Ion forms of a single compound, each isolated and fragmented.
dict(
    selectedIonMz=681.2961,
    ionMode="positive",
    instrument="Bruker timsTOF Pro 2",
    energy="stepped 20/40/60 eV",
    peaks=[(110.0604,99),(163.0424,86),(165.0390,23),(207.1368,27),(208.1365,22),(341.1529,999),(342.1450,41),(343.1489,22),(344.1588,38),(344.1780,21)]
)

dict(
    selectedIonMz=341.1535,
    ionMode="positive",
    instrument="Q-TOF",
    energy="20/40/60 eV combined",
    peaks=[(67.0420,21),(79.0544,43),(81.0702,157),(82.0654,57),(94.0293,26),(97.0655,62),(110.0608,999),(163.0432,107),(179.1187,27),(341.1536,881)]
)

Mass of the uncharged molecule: 340.1444 from 681.2961 as [2M+H]+, 340.1462 from 341.1535 as [M+H]+.
1. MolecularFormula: C16H24N2O4S
2. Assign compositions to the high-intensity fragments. from the [2M+H]+ precursor, 341.1529 C16H25N2O4S+, 163.0424 C6H11O3S+, 110.0604 C6H8NO+
3. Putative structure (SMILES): Cc1ccc(OC2CCN(S(=O)(=O)CCC3CCCO3)C2)cn1
